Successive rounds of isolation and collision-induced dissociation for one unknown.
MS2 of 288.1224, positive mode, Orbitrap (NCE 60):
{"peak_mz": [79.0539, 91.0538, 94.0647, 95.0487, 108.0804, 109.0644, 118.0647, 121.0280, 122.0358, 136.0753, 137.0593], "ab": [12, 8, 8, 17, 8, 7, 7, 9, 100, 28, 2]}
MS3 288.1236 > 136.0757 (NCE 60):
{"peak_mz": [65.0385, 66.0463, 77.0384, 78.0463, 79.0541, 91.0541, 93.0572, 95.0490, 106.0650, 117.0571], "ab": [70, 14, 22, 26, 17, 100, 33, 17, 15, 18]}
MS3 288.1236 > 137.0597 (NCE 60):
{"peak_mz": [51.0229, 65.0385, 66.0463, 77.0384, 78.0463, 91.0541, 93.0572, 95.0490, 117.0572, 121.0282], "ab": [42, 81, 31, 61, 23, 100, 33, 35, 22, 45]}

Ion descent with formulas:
C16H18NO4+ -(C8H8O3)-> C8H10NO+
C16H18NO4+ -(C8H9NO2)-> C8H9O2+
Q: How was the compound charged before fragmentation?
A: [M+H-H2O]+
Q: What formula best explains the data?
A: C16H19NO5
Q: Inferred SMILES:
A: COc1ccccc1OCC(=O)NCC(C)(O)c1ccco1
